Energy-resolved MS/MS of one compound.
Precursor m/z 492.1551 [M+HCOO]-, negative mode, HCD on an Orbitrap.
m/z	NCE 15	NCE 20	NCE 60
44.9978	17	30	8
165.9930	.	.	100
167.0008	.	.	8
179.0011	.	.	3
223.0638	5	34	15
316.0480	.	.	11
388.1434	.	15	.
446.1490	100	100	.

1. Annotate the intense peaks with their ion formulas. 446.1490 C22H25ClN3O5-, 388.1434 C20H23ClN3O3-, 223.0638 C11H12ClN2O-
2. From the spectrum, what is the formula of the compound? C22H26ClN3O5
3. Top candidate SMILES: COc1cc(NC(=O)Cn2c3ccc(Cl)cc3c(=O)n2C(C)(C)C)cc(OC)c1OC
